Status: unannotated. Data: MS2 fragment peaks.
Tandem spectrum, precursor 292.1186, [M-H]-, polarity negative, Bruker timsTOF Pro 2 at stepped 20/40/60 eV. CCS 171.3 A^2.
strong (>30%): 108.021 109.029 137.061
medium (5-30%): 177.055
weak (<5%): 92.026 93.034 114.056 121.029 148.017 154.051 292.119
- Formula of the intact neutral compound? C15H19NO5
- Propose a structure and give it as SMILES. CCOc1ccccc1OCC(=O)N(CC(=O)O)C1CC1
